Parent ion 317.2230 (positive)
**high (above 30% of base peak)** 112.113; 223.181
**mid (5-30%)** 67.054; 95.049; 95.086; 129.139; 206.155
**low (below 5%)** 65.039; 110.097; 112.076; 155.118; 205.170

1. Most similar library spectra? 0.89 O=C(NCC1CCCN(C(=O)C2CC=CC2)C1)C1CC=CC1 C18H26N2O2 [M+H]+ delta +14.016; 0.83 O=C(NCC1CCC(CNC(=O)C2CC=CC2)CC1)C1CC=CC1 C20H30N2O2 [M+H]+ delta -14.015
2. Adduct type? [M+H]+
3. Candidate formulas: C19H28N2O2 (+2.0 ppm), C9H26F2N8O2 (+3.3 ppm), C14H29ClN6 (+4.7 ppm), C12H25FN8O (+6.9 ppm), C14H26F2N6 (-9.4 ppm); 12 CHNOPSFCl formulas within 10 ppm
4. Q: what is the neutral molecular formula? C19H28N2O2
5. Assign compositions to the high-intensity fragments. 223.181 C13H23N2O+; 206.155 C13H20NO+; 129.139 C7H17N2+; 112.113 C7H14N+; 95.086 C7H11+; 95.049 C6H7O+; 67.054 C5H7+
6. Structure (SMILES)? O=C(NCC1CCCCN(C(=O)C2CC=CC2)C1)C1CC=CC1
7. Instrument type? Bruker timsTOF Pro 2
8. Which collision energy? 40 eV
9. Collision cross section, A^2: 178.8
